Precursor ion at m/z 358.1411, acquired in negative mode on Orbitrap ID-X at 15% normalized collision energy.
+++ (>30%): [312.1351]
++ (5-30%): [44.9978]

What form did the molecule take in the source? [M+HCOO]-
What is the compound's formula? C17H19N3O3
Formula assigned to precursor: C18H20N3O5-
Major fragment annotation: 312.1351 C17H18N3O3-
From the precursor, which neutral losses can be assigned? CH2O2 (formic acid from the adduct) to 312.1351
Deduced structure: O=C(NCC(O)c1ccccn1)c1ccnc(OCC2CC2)c1
